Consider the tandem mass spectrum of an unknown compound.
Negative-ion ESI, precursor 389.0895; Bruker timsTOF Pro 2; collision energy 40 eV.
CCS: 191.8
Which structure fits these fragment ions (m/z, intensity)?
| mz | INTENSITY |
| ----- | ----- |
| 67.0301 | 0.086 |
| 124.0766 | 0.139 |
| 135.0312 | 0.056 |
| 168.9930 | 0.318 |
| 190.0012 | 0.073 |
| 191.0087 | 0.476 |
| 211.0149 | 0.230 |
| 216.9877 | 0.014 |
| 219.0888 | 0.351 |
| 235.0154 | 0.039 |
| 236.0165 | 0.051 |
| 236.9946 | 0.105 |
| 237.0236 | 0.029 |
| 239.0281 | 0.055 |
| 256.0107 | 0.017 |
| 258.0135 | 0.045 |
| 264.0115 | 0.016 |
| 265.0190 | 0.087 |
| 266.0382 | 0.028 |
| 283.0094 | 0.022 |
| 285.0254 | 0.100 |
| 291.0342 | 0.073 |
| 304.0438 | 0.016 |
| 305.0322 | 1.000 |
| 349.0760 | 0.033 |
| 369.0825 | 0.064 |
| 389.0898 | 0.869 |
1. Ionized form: [M-H]-
2. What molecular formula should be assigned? C18H16F2N4O2S
3. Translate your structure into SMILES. C1CC(n2ccc(C(=O)Nc3nc(-c4c(F)cccc4F)cs3)n2)CCO1
4. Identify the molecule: N-[4-(2,6-difluorophenyl)-1,3-thiazol-2-yl]-1-(oxan-4-yl)-1H-pyrazole-3-carboxamide
